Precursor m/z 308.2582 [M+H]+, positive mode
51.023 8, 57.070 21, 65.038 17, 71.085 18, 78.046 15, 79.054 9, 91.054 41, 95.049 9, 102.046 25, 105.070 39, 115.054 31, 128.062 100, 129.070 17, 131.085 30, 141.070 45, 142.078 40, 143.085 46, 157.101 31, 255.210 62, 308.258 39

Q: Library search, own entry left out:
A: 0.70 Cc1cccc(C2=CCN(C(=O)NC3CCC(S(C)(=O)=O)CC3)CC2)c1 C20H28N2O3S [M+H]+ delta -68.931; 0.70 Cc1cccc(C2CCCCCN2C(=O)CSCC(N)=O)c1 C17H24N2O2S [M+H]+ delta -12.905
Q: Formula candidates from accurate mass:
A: C19H33NO2 (-0.7 ppm), C12H33N7S (-2.9 ppm), C12H30FN7O (+4.4 ppm), C16H34FNO3 (-4.4 ppm); 5 CHNOPSFCl formulas within 5 ppm
Q: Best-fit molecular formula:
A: C19H33NO2
Q: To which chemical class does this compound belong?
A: Organonitrogen compounds / Amines
Q: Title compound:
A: Fingolimod
Q: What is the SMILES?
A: CCCCCCCCc1ccc(CCC(N)(CO)CO)cc1
Q: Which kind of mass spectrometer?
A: Orbitrap ID-X, MSn scans merged into one pseudo-MS2
Q: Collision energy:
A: merged NCE 20/30/40/60
